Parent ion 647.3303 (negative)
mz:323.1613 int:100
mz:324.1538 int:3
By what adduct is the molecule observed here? [2M-H]-. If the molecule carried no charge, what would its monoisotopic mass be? 324.1685. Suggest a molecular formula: C16H24N2O5. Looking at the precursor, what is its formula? C32H47N4O10-. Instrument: Bruker timsTOF Pro 2. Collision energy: 40 eV. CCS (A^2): 250.6.
